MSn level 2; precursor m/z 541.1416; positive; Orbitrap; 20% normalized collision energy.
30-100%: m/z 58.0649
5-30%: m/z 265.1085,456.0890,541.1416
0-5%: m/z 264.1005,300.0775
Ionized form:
[M+H]+
Monoisotopic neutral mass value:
540.1347
Empirical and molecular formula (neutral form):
C25H25ClN6O4S
Detected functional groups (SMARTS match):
amide, methoxy, primary amine, aniline nitrogen, sulfonamide, benzene ring, aryl chloride
Give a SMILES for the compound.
COc1ccc(Cl)c(Nc2nc3ccccc3nc2NS(=O)(=O)c2cccc(NC(=O)C(C)(C)N)c2)c1
Common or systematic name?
Pilaralisib
